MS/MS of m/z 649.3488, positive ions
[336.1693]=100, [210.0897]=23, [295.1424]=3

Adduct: [2M+Na]+
Formula: C18H23N3O2
Precursor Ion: C36H46N6NaO4+
Fragments: 336.1693 C18H23N3NaO2+; 210.0897 C12H13NNaO+
Smiles: N(C(=O)NCC1(C)Cc2ccccc2C1)c1c(C)noc1CC
Instrument: Bruker timsTOF Pro 2
Collision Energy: 40 eV
Ccs: 247.1
